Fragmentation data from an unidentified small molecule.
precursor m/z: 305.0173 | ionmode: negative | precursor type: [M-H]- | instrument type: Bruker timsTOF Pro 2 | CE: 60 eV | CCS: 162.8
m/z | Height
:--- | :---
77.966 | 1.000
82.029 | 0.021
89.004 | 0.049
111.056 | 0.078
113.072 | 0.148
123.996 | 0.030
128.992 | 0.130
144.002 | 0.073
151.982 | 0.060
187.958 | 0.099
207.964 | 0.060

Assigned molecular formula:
C11H12ClFN2O3S
Does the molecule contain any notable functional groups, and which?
lactam, sulfonamide, benzene ring, aryl fluoride, aryl chloride
Tentative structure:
O=C1CCC(NS(=O)(=O)c2cc(Cl)ccc2F)CN1
